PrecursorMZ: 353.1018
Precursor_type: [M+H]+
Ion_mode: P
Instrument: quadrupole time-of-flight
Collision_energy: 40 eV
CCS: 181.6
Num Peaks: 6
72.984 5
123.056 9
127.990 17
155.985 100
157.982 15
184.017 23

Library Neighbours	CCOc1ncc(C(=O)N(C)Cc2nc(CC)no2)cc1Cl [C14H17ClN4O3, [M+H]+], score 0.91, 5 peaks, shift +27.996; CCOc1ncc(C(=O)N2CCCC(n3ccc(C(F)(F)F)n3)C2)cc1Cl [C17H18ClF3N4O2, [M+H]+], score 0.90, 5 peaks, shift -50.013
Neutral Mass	352.0938
Formula	C15H17ClN4O4
Fragments	155.985 C6H3ClNO2+; 127.990 C5H3ClNO+; 123.056 C6H7N2O+
Smiles	c1(C(=O)NC2(c3ncon3)CCOCC2)cnc(OCC)c(Cl)c1
